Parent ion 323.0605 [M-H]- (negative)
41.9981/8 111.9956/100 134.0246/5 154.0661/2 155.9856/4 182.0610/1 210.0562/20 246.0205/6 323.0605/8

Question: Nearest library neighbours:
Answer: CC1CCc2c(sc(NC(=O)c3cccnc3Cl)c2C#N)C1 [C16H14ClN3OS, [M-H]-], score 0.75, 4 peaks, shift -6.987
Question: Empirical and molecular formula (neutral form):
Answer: C18H13ClN2O2
Question: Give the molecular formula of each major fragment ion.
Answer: 246.0205 C12H7ClN2O2-, 210.0562 C13H8NO2-, 134.0246 C7H4NO2-, 111.9956 C5H3ClN-, 41.9981 CNO-
Question: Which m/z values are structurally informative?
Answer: 41.9981 = cyanate
Question: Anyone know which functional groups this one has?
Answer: amide; benzene ring; pyridine; aryl chloride
Question: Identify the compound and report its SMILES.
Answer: O=C(Nc1ccc(Oc2ccccc2)cc1)c1ccnc(Cl)c1
Question: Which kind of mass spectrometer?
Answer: Orbitrap ID-X
Question: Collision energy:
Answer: NCE 45%
